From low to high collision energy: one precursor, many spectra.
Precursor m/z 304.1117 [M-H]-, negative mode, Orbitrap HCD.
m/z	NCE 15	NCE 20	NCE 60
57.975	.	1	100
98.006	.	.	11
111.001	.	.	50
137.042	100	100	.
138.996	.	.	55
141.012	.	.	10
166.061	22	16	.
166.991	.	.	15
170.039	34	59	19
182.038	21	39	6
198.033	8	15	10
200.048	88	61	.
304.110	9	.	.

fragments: 200.048 C7H10N3O2S-, 198.033 C7H8N3O2S-, 182.038 C7H8N3OS-, 170.039 C6H8N3OS-, 166.991 C6H3N2O2S-, 166.061 C7H8N3O2-, 138.996 C5H3N2OS-, 137.042 C8H9S-
formula: C15H19N3O2S
smiles: C(O)c1cnc(SCc2ccccc2C)n1CC(=O)NC
